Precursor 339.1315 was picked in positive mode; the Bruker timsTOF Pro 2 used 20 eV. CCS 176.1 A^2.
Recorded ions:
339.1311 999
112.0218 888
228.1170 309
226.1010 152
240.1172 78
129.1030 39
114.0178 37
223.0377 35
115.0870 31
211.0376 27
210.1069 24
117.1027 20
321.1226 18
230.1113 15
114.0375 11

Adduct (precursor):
[M+H]+
Neutral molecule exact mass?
338.1235
Any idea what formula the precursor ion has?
C15H23N4OS2+
State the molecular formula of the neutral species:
C15H22N4OS2
Present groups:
alcohol; tertiary amine; thiazole
Please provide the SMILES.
s1c(CN2CCN(Cc3cnc(C)s3)CC(O)C2)cnc1C
Proper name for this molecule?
1,4-bis[(2-methyl-1,3-thiazol-5-yl)methyl]-1,4-diazepan-6-ol
